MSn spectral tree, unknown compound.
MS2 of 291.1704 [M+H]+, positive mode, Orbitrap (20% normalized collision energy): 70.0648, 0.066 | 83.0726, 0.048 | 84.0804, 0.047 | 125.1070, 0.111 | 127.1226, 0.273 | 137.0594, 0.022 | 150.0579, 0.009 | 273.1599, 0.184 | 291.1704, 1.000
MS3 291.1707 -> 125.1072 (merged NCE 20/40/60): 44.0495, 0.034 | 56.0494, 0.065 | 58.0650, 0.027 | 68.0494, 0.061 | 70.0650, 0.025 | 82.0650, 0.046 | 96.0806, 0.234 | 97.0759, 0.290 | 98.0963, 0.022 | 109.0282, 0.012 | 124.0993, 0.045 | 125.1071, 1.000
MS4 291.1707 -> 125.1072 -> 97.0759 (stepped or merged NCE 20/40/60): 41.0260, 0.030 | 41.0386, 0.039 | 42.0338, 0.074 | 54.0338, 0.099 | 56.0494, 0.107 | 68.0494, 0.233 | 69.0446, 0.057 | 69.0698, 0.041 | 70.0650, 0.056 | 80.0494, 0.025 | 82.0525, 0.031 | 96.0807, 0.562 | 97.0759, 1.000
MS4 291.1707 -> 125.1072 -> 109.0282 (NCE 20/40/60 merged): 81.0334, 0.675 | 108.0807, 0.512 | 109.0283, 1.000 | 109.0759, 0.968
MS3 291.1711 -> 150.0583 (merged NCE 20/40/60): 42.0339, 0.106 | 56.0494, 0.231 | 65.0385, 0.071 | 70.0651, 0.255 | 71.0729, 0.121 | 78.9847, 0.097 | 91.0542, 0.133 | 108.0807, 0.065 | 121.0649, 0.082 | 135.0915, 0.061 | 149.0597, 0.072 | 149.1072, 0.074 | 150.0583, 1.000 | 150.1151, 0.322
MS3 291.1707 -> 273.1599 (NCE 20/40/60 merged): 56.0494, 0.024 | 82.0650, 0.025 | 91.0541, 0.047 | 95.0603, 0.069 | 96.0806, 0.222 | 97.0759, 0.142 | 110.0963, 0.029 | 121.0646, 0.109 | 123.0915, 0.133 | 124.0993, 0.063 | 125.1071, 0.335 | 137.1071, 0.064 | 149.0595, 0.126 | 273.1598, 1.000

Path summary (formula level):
C16H23N2O3+ -(C9H10O3)-> C7H13N2+ -(C2H4)-> C5H9N2+
C16H23N2O3+ -(H2O)-> C16H21N2O2+
Question: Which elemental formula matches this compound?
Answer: C16H22N2O3
Question: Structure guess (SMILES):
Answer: COc1ccc(OCC(=O)N2CCN3CCCC3C2)cc1
